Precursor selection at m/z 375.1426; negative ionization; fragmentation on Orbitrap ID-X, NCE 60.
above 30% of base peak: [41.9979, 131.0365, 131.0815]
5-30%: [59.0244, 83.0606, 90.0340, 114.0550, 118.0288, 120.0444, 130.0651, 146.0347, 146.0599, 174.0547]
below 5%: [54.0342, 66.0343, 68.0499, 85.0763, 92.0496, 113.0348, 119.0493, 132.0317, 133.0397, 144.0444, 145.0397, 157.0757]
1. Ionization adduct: [M-H]-
2. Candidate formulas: C16H20N6O5 (+1.0 ppm), C18H30Cl2N2S (-2.1 ppm), C11H21ClN10O3 (+3.2 ppm); 52 CHNOPSFCl formulas within 5 ppm
3. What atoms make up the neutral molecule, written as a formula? C16H20N6O5
4. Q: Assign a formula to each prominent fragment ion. 174.0547 C8H6N4O-, 41.9979 CNO-
5. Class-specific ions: 41.9979 = cyanate
6. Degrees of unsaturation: 10
7. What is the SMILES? CC(C(=O)NC(CCCNC(N)=O)C(=O)O)n1nnc2ccccc2c1=O
